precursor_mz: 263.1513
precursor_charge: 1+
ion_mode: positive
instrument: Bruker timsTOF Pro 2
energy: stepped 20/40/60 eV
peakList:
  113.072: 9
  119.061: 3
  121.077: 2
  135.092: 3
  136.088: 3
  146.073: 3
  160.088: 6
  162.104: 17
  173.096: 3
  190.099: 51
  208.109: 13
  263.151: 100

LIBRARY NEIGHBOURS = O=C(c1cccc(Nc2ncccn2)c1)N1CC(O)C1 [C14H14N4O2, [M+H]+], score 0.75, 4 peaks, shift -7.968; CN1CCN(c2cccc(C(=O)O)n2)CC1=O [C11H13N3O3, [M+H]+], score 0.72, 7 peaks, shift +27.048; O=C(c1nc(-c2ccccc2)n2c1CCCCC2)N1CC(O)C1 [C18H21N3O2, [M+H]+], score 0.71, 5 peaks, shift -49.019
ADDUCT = [M+H]+
FORMULA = C13H18N4O2
SMILES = CN(C)C(=O)c1cc(N2CCN(C)C(=O)C2)ccn1
